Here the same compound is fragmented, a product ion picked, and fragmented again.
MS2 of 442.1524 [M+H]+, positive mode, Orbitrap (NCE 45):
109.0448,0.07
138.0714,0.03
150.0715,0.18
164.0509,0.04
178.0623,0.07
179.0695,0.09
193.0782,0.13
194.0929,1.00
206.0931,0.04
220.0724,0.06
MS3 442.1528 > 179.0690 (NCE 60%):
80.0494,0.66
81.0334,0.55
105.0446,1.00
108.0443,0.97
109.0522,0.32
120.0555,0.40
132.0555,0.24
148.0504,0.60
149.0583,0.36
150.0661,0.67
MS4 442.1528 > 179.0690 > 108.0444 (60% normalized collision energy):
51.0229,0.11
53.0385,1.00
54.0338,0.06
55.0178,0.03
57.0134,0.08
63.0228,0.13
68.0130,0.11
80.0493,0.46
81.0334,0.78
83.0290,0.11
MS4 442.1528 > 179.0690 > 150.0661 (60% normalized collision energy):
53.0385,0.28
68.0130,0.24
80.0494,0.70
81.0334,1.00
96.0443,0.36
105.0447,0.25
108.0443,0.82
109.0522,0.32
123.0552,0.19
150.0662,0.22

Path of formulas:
C21H21FN5O5+ -(C13H12FN2O3)-> C8H9N3O2+ -(CHO)-> C7H8N3O+
{"formula": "C21H20FN5O5", "smiles": "COc1cc2nc(NC(=O)CN3C(=O)NC(C)(c4ccc(F)cc4)C3=O)[nH]c2cc1OC"}
